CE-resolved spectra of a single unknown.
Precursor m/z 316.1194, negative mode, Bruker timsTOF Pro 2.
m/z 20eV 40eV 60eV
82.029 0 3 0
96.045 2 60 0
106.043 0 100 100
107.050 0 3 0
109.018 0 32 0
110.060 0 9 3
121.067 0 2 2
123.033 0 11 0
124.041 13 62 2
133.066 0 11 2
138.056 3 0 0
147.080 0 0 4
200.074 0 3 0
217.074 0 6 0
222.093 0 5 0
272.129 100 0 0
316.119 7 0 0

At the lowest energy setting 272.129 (C16H18NO3-) is the base peak; at the highest, 106.043 (C7H6O-) is.
Q: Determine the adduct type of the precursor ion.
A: [M-H]-
Q: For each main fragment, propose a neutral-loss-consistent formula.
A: 272.129 C16H18NO3-, 133.066 C9H9O-, 124.041 C6H6NO2-, 123.033 C6H5NO2-, 109.018 C5H3NO2-, 106.043 C7H6O-, 96.045 C5H6NO-
Q: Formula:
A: C17H19NO5
Q: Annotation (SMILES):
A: COc1ccccc1CC(C)N(C)C(=O)c1cc(C(=O)O)co1
Q: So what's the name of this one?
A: 5-{[1-(2-methoxyphenyl)propan-2-yl](methyl)carbamoyl}furan-3-carboxylic acid
